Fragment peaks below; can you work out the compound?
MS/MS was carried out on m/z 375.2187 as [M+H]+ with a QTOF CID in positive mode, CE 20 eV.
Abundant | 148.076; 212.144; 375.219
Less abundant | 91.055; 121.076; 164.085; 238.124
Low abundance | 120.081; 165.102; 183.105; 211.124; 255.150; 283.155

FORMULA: C23H26N4O
SMILES: CCN(Cc1ccccc1)c1ccc(C(=O)NC2CCc3[nH]ncc3C2)cc1
